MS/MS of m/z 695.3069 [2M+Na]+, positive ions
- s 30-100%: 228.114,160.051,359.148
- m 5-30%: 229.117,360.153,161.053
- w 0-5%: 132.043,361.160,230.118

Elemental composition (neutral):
C19H20N4O2
Label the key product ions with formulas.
359.148 C19H20N4NaO2+; 228.114 C13H14N3O+; 160.051 C8H6N3O+
Structure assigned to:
N-(1-cyclopentyl-1H-1,3-benzodiazol-2-yl)-5-cyclopropyl-1,2-oxazole-3-carboxamide
SMILES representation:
O=C(Nc1nc2ccccc2n1C1CCCC1)c1cc(C2CC2)on1
Which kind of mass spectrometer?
Bruker timsTOF Pro 2
Collision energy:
60 eV
CCS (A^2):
287.0
